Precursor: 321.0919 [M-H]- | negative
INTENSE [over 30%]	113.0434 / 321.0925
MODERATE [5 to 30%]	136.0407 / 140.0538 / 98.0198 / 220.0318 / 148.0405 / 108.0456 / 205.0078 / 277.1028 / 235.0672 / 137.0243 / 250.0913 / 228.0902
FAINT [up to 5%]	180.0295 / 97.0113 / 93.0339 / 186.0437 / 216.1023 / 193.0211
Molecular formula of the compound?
C15H18N2O4S
Report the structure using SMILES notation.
Cc1oc(CNC(=O)c2scnc2C(C)(C)C)cc1C(=O)O
Structure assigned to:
5-{[(4-tert-butyl-1,3-thiazol-5-yl)formamido]methyl}-2-methylfuran-3-carboxylic acid
Instrument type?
Bruker timsTOF Pro 2
CE:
20/40/60 eV combined
Collision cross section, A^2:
189.6
